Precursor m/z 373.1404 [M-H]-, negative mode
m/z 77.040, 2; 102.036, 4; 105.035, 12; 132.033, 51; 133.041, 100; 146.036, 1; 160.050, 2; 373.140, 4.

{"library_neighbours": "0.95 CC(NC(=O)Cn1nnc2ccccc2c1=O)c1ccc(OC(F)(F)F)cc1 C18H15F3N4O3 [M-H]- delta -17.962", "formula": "C20H18N6O2", "smiles": "O=C(Cn1nnc2ccccc2c1=O)NCc1ccccc1Cn1cccn1", "instrument": "Bruker timsTOF Pro 2", "collision_energy": "stepped 20/40/60 eV", "ccs": "187.1"}
